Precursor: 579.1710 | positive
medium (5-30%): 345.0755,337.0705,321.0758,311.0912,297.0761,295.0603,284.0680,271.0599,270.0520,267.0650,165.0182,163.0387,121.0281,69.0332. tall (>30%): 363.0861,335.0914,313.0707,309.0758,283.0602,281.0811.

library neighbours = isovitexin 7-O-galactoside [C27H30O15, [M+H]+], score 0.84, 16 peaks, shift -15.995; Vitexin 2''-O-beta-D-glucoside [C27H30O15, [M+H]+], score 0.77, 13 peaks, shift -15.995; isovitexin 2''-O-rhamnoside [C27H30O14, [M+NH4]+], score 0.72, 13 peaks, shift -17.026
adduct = [M+H]+
candidate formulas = C27H30O14 (+0.3 ppm), C30H28F2N4O2S2 (+2.7 ppm), C18H28Cl2F4N10O3 (-3.8 ppm); 399 CHNOPSFCl formulas within 5 ppm
formula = C27H30O14
precursor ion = C27H31O14+
fragments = 313.0707 C17H13O6+, 309.0758 C18H13O5+, 283.0602 C16H11O5+
class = Flavonoids / Flavonoid glycosides
groups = phenol, alcohol, glycoside, benzene ring
smiles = CC1OC(Oc2cc(O)c3c(=O)cc(-c4ccc(O)cc4)oc3c2C2OC(CO)C(O)C(O)C2O)C(O)C(O)C1O
instrument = Orbitrap ID-X
collision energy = 60% (normalized)
